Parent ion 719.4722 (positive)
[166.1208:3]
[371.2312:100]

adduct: [2M+Na]+
formula: C20H32N2O3
fragments: 371.2312 C20H32N2NaO3+
smiles: CCCOc1ccc(CNC(=O)N2CCCC(C)(OC)CC2)c(C)c1
instrument: Bruker timsTOF Pro 2
collision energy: 60 eV
ccs: 267.8
